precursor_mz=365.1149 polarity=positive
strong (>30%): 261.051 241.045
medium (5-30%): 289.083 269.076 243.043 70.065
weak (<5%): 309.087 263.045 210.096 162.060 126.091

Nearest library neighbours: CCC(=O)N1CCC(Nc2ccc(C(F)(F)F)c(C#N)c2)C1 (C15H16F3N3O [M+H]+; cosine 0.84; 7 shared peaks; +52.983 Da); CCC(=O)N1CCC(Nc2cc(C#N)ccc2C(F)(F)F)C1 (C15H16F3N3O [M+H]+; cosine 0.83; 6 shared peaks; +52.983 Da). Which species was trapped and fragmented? [M+H]+. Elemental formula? C15H19F3N2O3S. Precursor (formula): C15H20F3N2O3S+. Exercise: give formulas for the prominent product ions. 269.076 C12H14FN2O2S+; 261.051 C10H11F2N2O2S+; 70.065 C4H8N+. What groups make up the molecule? amide, sulfone, aniline nitrogen, benzene ring, pyrrolidine, trifluoromethyl. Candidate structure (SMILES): CCC(=O)N1CCC(Nc2ccc(S(C)(=O)=O)cc2C(F)(F)F)C1. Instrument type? Bruker timsTOF Pro 2. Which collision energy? 40 eV. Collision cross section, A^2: 181.6.
